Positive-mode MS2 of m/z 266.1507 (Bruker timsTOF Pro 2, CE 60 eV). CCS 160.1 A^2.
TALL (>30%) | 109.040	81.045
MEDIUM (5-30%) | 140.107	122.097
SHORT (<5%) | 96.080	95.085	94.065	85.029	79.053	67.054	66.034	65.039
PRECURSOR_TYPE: [M+H]+
What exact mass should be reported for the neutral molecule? 265.1426
What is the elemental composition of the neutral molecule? C13H19N3O3
What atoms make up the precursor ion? C13H20N3O3+
Fragment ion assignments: 140.107 C8H14NO+; 122.097 C8H12N+; 109.040 C5H5N2O+; 81.045 C4H5N2+; 79.053 C6H7+; 66.034 C4H4N+
Connectivity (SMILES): Cc1nc(C(=O)N2CCCCC2CCC(=O)O)c[nH]1
